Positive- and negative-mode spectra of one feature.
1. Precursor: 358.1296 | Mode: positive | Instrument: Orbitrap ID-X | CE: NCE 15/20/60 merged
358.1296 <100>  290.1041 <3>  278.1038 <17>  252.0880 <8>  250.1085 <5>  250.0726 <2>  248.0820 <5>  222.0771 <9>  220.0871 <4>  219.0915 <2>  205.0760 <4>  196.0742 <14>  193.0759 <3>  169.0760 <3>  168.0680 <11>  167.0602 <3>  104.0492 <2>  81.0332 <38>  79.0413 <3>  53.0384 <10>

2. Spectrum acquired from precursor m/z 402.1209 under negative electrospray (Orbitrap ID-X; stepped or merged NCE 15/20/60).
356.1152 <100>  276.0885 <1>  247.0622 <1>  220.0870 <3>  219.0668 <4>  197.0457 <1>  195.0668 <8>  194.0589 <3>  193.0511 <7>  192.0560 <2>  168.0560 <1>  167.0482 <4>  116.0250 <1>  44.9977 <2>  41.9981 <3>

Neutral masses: 357.1223 from 358.1296 as [M+H]+, 357.1227 from 402.1209 as [M+HCOO]-.
Formula	C20H15N5O2
Fragments	from the [M+H]+ precursor, 278.1038 C15H12N5O+; 222.0771 C12H8N5+; 196.0742 C11H8N4+; 81.0332 C5H5O+; 53.0384 C4H5+
Smiles	C#CCNC(=O)c1cc(-c2cccnc2)nc2c1cnn2Cc1ccco1
